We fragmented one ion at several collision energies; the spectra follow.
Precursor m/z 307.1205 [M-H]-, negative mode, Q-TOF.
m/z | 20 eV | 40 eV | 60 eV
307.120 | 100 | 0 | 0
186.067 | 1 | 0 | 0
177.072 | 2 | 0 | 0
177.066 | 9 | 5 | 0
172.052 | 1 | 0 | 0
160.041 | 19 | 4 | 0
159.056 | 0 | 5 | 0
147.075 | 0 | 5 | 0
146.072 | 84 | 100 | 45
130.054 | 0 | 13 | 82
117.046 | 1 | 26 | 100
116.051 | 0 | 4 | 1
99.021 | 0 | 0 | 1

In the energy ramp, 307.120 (C17H15N4O2-) starts as the base peak and 117.046 (C7H5N2-) ends as it.
FRAGMENTS: 160.041 C9H6NO2-; 146.072 C8H8N3-; 130.054 C8H6N2-; 117.046 C7H5N2-
FORMULA: C17H16N4O2
SMILES: O=C(CNC(=O)c1ccccc1)NCc1nc2ccccc2[nH]1
NAME: N-[(1H-1,3-benzodiazol-2-yl)methyl]-2-(phenylformamido)acetamide
